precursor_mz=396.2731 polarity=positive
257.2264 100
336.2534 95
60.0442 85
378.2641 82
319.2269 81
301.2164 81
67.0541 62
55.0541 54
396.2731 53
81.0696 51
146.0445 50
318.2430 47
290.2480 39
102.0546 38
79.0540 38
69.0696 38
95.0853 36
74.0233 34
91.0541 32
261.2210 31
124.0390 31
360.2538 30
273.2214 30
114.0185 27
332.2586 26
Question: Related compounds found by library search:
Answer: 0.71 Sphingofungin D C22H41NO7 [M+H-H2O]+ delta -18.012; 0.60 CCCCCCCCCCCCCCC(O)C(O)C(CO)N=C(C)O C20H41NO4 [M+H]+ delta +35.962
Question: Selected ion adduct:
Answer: [M+H-2H2O]+
Question: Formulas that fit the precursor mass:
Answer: C15H38FN7O6 (+0.4 ppm), C26H41NO2S (+2.7 ppm), C22H41NO7 (-3.1 ppm), C18H37F4N5O2 (-3.2 ppm), C17H38N9O2P (-3.8 ppm); 17 CHNOPSFCl formulas within 5 ppm
Question: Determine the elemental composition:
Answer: C22H41NO7
Question: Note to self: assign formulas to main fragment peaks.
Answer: 378.2641 C22H36NO4+; 336.2534 C20H34NO3+; 319.2269 C20H31O3+; 301.2164 C20H29O2+; 81.0696 C6H9+; 67.0541 C5H7+; 60.0442 C2H6NO+; 55.0541 C4H7+
Question: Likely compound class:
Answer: Fatty acids and conjugates
Question: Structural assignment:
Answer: O(C(C)=O)C(C(O)C=CCCCCCCC(O)CCCCCC)C(O)C(N)C(=O)O
Question: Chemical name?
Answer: Fumifungin
Question: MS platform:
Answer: Orbitrap ID-X, MSn scans merged into one pseudo-MS2
Question: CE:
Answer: NCE 15/20/40/60 merged
